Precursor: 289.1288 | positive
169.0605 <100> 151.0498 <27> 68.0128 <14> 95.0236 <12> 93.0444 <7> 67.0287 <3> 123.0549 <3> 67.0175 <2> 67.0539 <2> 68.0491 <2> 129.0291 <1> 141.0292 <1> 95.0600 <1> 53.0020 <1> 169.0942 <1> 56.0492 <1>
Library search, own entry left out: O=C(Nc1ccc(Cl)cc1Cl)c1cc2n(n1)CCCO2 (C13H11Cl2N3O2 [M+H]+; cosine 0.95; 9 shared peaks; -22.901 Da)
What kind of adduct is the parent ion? [M+H]+
State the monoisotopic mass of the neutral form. 288.1222
Elemental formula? C14H16N4O3
Fragment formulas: 151.0498 C7H7N2O2+, 95.0236 C4H3N2O+, 93.0444 C5H5N2+
Name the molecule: N-(2-methoxypyridin-3-yl)-N-methyl-5H,6H,7H-pyrazolo[3,2-b][1,3]oxazine-2-carboxamide
Any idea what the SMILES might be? COc1ncccc1N(C)C(=O)c1cc2n(n1)CCCO2
Which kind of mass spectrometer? Orbitrap ID-X
Energy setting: NCE 60
